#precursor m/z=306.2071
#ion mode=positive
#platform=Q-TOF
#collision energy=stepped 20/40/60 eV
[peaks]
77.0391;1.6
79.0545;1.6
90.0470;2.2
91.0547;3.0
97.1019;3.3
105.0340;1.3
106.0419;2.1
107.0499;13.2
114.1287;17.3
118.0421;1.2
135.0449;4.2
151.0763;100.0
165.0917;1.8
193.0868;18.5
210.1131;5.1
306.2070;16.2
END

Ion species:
[M+H]+
Formula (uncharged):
C18H27NO3
Structure, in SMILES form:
COc1ccc(CCC(=O)NC2CCCCCC2)cc1OC
